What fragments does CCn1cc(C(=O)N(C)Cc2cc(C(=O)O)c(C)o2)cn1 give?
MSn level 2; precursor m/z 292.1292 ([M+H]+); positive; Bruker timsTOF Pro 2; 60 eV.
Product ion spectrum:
                  m/z    Relative intensity            annotation
               65.038                     5                 C5H5+
               79.018                    39                C5H3O+
               93.034                    24                C6H5O+
               95.024                   100              C4H3N2O+
              121.029                    71               C7H5O2+
              123.056                    26              C6H7N2O+
              139.037                    10               C7H7O3+
              139.043                     7
CCS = 171.2
